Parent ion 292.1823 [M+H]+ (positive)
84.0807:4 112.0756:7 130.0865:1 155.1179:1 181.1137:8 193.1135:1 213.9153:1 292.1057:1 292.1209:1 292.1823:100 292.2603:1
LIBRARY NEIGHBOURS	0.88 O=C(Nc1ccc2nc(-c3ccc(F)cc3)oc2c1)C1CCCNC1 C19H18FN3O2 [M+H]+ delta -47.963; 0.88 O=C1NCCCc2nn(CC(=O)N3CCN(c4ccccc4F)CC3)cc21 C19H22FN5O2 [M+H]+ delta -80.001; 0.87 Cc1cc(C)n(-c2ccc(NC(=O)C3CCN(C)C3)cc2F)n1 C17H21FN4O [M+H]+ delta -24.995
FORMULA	C16H22FN3O
PRECURSOR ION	C16H23FN3O+
FRAGMENTS	181.1137 C10H14FN2+; 112.0756 C6H10NO+; 84.0807 C5H10N+
SMILES	CC1(C(=O)N2CCN(c3ccccc3F)CC2)CCNC1
INSTRUMENT	Orbitrap ID-X
COLLISION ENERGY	15% (normalized)
